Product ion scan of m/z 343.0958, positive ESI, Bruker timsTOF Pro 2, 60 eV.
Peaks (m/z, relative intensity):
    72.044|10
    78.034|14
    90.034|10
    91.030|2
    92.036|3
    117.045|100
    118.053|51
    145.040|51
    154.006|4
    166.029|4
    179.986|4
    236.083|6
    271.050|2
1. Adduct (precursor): [M+H]+
2. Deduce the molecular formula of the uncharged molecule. C17H15ClN4O2
3. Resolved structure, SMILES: CN(C)C(=O)c1ccc(NC(=O)c2ccc3nccn3c2)cc1Cl
